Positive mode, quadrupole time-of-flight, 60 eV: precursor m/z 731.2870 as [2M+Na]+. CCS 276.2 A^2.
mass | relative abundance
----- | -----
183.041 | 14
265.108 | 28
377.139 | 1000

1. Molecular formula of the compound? C19H19FN4O2
